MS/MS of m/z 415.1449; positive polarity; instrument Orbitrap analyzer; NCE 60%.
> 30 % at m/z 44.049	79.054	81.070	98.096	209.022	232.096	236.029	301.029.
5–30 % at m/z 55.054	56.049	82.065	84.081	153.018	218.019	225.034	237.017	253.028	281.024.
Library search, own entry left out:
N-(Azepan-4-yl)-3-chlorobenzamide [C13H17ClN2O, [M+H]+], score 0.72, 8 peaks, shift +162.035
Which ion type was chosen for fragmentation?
[M+H]+
What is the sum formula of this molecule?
C17H20F6N2O3
Determine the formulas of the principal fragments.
301.029 C11H7F6O3+; 232.096 C13H14NO3+; 98.096 C6H12N+; 84.081 C5H10N+; 82.065 C5H8N+; 81.070 C6H9+; 79.054 C6H7+; 44.049 C2H6N+
Which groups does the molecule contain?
amide, secondary amine, benzene ring, piperidine, trifluoromethyl
Can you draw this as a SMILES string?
C(Oc1ccc(OCC(F)(F)F)cc1C(=O)NCC1CCCCN1)C(F)(F)F
What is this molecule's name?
flecainide
